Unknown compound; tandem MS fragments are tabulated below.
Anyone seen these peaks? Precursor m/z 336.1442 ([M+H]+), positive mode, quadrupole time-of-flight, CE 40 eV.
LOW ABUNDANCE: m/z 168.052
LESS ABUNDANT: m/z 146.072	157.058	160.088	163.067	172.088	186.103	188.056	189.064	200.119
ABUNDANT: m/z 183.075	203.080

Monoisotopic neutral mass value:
335.1358
Best-matching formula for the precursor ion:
C16H17F3N5+
MS2 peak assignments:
203.080 C9H10F3N2+; 200.119 C12H14N3+; 188.056 C8H7F3N2+; 186.103 C11H12N3+; 183.075 C9H9F2N2+; 163.067 C9H8FN2+; 160.088 C9H10N3+; 157.058 C7H7F2N2+
Give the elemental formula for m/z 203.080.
C9H10F3N2+
Loss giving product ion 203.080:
C7H7N3
Chemical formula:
C16H16F3N5
Equivalents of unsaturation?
10
Can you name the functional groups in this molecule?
aniline nitrogen, nitrile, pyridine, piperidine, imidazole, trifluoromethyl
Which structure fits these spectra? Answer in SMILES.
Cc1ccc(C#N)c(N2CCCC(c3ncc(C(F)(F)F)[nH]3)C2)n1
Library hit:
6-methyl-2-{3-[5-(trifluoromethyl)-1H-imidazol-2-yl]piperidin-1-yl}pyridine-3-carbonitrile
